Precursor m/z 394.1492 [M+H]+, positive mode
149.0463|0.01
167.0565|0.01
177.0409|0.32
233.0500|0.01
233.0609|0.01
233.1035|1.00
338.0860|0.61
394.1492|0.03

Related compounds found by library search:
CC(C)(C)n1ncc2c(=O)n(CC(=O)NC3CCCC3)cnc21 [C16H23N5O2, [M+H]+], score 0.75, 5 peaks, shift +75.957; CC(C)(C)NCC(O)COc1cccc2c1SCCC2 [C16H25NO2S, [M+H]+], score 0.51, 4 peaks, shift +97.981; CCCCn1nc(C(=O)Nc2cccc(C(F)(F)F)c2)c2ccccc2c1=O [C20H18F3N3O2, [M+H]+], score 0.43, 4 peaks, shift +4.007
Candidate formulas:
C14H24ClN5O6 (+1.0 ppm), C18H18F3N5O2 (+1.7 ppm), C16H29ClN3O2PS (+3.2 ppm), C19H27Cl2F2NO (-4.7 ppm), C11H21FN9O4P (-4.8 ppm); 63 CHNOPSFCl formulas within 5 ppm
Identify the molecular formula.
C18H18F3N5O2
MS2 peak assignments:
338.0860 C14H11F3N5O2+, 233.1035 C11H13N4O2+, 177.0409 C7H5N4O2+
Structure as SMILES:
C(F)(F)(F)c1ccccc1NC(=O)Cn1cnc2c(cnn2C(C)(C)C)c1=O
Instrument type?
Orbitrap ID-X
Which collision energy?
NCE 20
